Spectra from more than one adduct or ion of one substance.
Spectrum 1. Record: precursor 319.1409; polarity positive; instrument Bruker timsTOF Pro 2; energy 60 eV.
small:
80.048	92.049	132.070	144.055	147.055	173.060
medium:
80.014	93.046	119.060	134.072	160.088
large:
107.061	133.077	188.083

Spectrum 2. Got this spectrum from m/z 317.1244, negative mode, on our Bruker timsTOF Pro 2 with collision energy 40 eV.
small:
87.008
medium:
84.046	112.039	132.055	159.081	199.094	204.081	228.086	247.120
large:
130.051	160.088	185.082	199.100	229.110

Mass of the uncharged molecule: 318.1336 from 319.1409 as [M+H]+, 318.1317 from 317.1244 as [M-H]-.
Give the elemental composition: C15H18N4O4
Write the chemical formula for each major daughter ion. from the [M-H]- precursor, 229.110 C12H13N4O-, 199.100 C11H11N4-, 160.088 C9H10N3-, 130.051 C5H8NO3-, 112.039 C5H6NO2-
What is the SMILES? Cc1cc(C)n2nc(C)c(C(=O)N3CCOC(C(=O)O)C3)c2n1
